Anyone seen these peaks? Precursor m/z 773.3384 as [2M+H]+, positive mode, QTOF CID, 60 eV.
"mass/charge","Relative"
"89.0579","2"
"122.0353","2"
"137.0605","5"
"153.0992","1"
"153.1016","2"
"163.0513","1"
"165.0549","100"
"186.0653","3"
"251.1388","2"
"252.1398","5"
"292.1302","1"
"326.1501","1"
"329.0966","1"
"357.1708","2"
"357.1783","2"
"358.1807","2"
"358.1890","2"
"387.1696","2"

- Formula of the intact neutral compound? C21H23FN2O4
- Structure, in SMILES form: COc1cc(OC)cc(C(=O)N2CCN(C(=O)Cc3cccc(F)c3)CC2)c1
